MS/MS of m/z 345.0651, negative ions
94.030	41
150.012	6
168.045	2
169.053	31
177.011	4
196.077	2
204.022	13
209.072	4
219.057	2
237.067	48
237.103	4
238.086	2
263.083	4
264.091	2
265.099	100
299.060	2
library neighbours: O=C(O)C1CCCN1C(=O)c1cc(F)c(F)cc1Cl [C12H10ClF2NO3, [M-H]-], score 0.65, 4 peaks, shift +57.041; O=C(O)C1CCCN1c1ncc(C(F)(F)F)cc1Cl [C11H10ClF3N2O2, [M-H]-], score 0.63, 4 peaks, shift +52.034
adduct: [M-H]-
formula: C17H15ClN2O4
precursor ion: C17H14ClN2O4-
smiles: O=C(O)C1CCCN1C(=O)c1ccc(Oc2ccncc2)c(Cl)c1
instrument: Bruker timsTOF Pro 2
collision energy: 40 eV
ccs: 185.0
